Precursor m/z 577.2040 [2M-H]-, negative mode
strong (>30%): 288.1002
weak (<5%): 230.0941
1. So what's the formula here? C14H15N3O4
2. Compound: 2-{3-[2-(4-methyl-1H-pyrazol-1-yl)acetamido]phenoxy}acetic acid
3. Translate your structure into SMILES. Cc1cnn(CC(=O)Nc2cccc(OCC(=O)O)c2)c1
4. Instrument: Bruker timsTOF Pro 2
5. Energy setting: 20 eV
6. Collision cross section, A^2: 228.7
